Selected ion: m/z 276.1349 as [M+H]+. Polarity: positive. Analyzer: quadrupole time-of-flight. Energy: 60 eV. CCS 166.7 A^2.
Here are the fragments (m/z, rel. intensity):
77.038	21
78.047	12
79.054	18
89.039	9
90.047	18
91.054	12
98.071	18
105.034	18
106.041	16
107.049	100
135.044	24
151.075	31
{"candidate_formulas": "C9H20F3N3OS (-1.1 ppm), C6H19ClFN7O2 (+1.3 ppm), C14H17N3O3 (+2.3 ppm), C13H22ClNO3 (-4.4 ppm), C9H18ClN7O (+5.4 ppm); 17 CHNOPSFCl formulas within 10 ppm", "formula": "C14H17N3O3", "fragments": "151.075 C9H11O2+, 135.044 C8H7O2+, 107.049 C7H7O+, 105.034 C7H5O+, 77.038 C6H5+", "groups": "amide, methoxy, benzene ring, pyrazole", "name": "2-(3,4-dimethoxyphenyl)-N-(1-methyl-1H-pyrazol-3-yl)acetamide", "smiles": "COc1ccc(CC(=O)Nc2ccn(C)n2)cc1OC"}
